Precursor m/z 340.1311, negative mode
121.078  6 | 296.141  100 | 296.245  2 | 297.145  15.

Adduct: [M-H]-
Candidate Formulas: C18H19N3O4 (+2.4 ppm), C13H17F2N7O2 (-8.2 ppm), C14H21FN5O2P (-9.7 ppm); 55 CHNOPSFCl formulas within 10 ppm
Formula: C18H19N3O4
Smiles: O=C(NC(C(=O)O)c1ccc2c(c1)CCO2)c1n[nH]c2c1CCCC2
Instrument: Bruker timsTOF Pro 2
Collision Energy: 20 eV
Ccs: 191.5
